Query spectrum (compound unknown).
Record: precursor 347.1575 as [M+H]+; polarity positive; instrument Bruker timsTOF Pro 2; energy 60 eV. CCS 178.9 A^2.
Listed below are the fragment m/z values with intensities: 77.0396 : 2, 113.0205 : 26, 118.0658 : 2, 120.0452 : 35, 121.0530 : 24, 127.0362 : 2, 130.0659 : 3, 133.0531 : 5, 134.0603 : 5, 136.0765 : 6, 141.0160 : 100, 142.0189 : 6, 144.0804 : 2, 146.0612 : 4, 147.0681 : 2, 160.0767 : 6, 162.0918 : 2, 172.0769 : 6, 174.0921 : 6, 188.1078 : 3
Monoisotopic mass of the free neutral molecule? 346.1493
What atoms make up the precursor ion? C19H21F2N2O2+
Exercise: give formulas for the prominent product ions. 141.0160 C7H3F2O+; 134.0603 C8H8NO+; 113.0205 C6H3F2+
How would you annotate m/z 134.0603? C8H8NO+
Mass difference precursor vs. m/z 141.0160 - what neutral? C12H18N2O
Identify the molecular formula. C19H20F2N2O2
From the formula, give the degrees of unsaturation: 10
Substructure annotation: amide, methoxy, aniline nitrogen, benzene ring, pyrrolidine, aryl fluoride
Compound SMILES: COc1ccccc1N1CCC(CNC(=O)c2ccc(F)cc2F)C1
